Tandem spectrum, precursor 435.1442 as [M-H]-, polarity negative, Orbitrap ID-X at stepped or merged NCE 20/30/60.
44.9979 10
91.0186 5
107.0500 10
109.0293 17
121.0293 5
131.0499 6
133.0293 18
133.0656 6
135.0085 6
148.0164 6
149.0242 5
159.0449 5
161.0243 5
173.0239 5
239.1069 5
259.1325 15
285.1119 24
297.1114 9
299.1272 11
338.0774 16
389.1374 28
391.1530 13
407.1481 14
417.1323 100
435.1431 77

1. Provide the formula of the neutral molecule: C25H24O7
2. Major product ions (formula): 417.1323 C25H21O6-; 389.1374 C24H21O5-; 285.1119 C17H17O4-
3. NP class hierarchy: Shikimates and Phenylpropanoids / Isoflavonoids
4. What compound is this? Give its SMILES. CC(C)=CCc1c2c(c(O)c3c1OC1Oc4cc(O)ccc4C1(O)C3=O)C=CC(C)(C)O2
5. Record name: Erysenegalensein J
6. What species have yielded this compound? Erythrina senegalensis
